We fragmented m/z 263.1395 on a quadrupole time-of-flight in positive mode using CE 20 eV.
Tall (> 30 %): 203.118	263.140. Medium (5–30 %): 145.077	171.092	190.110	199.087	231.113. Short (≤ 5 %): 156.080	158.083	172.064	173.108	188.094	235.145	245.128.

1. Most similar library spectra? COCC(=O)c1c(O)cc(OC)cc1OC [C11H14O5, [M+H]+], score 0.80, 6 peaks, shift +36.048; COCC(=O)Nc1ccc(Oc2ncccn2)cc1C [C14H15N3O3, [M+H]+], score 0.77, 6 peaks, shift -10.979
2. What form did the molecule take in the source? [M+H]+
3. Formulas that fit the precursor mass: C7H18N8OS (-0.8 ppm), C14H18N2O3 (+1.8 ppm), C12H23O4P (-4.5 ppm), C9H19ClN6O (+5.1 ppm); 13 CHNOPSFCl formulas within 10 ppm
4. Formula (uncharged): C14H18N2O3
5. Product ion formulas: 231.113 C13H15N2O2+; 203.118 C12H15N2O+; 199.087 C12H11N2O+; 190.110 C11H14N2O+; 171.092 C11H11N2+
6. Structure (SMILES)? COCCn1ccc2cc(NC(=O)COC)ccc21
